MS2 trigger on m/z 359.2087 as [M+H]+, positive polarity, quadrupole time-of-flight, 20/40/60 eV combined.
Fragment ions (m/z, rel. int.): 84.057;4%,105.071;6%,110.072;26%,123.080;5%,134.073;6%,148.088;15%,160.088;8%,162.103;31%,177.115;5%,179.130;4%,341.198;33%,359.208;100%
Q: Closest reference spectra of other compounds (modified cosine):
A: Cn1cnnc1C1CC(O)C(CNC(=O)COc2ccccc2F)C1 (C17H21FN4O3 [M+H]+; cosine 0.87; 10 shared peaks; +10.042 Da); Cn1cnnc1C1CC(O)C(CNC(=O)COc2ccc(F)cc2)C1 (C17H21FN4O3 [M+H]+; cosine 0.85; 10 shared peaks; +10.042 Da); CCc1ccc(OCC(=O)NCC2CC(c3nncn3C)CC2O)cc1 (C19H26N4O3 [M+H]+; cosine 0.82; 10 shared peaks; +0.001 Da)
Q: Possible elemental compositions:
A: C14H29F3N4OS (0.0 ppm), C19H26N4O3 (+2.6 ppm), C11H30N6O5S (+4.4 ppm), C12H23FN10O2 (+6.9 ppm); 43 CHNOPSFCl formulas within 10 ppm
Q: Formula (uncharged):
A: C19H26N4O3
Q: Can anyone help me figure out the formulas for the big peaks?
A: 341.198 C19H25N4O2+; 162.103 C9H12N3+; 160.088 C9H10N3+; 148.088 C8H10N3+; 134.073 C7H8N3+; 123.080 C8H11O+; 110.072 C5H8N3+; 105.071 C8H9+
Q: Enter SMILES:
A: Cc1cccc(C)c1OCC(=O)NCC1CC(c2nncn2C)CC1O
